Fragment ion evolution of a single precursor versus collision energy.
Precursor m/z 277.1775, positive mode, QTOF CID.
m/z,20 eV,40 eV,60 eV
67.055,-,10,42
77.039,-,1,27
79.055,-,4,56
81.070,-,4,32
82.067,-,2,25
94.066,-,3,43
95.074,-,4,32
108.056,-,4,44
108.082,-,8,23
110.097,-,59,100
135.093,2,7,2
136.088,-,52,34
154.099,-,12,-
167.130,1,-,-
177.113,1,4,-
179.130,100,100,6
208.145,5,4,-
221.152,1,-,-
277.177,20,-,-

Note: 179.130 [C9H15N4+] is the top peak at low CE, replaced by 110.097 [C7H12N+] once the energy is high.
adduct: [M+H]+
fragments: 179.130 C9H15N4+; 154.099 C7H12N3O+; 136.088 C7H10N3+; 110.097 C7H12N+; 108.082 C7H10N+; 108.056 C5H6N3+; 95.074 C6H9N+; 94.066 C6H8N+
formula: C13H20N6O
smiles: CCc1nc(CN2CCCC(Cn3cncn3)C2)no1
